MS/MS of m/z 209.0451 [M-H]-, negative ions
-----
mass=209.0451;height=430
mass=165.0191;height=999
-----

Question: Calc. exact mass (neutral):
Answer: 210.0528
Question: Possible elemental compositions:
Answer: C8H12F2O2S (-1.1 ppm), C5H11ClN4O3 (+1.9 ppm), C10H10O5 (-2.1 ppm), C6H6F4N4 (-2.3 ppm); 5 CHNOPSFCl formulas within 5 ppm
Question: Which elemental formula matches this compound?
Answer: C10H10O5
Question: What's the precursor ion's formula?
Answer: C10H9O5-
Question: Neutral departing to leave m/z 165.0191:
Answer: C2H4O
Question: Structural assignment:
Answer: CC1OC(=O)c2c(O)cc(O)cc2C1O
Question: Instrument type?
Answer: Orbitrap ID-X
Question: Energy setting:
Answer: NCE 20%
